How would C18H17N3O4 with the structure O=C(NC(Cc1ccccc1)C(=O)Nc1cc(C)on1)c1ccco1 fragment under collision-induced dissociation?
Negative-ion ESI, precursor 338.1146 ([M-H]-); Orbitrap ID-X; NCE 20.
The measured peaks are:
* 69.0087  5
* 96.0195  7
* 97.0398  43 [C4H5N2O-]
* 148.0266  12 [C7H4N2O2-]
* 149.0344  22 [C7H5N2O2-]
* 188.0814  9
* 205.0477  13 [C9H7N3O3-]
* 227.0807  4 [C13H11N2O2-]
* 228.0761  19 [C12H10N3O2-]
* 240.0648  11 [C14H10NO3-]
* 253.0965  3
* 296.1019  100 [C16H14N3O3-]
